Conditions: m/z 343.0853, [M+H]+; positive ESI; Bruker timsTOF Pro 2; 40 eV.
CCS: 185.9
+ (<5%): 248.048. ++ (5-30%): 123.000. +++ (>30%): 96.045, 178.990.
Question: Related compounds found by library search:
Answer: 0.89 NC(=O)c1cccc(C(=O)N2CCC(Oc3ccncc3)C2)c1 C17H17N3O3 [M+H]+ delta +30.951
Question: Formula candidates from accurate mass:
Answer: C18H15ClN2O3 (+2.6 ppm), C12H10N10OS (+6.0 ppm), C12H22O7S2 (-7.8 ppm); 105 CHNOPSFCl formulas within 10 ppm
Question: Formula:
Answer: C18H15ClN2O3
Question: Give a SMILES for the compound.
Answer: O=C(c1cc2cc(Cl)ccc2o1)N1CCC(Oc2cccnc2)C1
Question: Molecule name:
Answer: 3-{[1-(5-chloro-1-benzofuran-2-carbonyl)pyrrolidin-3-yl]oxy}pyridine
